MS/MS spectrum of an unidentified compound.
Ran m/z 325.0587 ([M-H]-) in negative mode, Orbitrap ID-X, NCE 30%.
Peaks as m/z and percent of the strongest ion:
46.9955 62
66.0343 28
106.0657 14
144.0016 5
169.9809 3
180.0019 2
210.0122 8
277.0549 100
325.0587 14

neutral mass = 326.0656
precursor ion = C15H15ClFN2OS-
fragments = 277.0549 C14H11ClFN2O-; 66.0343 C4H4N-; 46.9955 CH3S-
neutral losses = CH4S (methanethiol) to 277.0549
formula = C15H16ClFN2OS
rdbe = 8
groups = amide; thioether; benzene ring; aryl fluoride; aryl chloride
smiles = n1(C(CCSC)C(=O)Nc2ccc(F)c(Cl)c2)cccc1
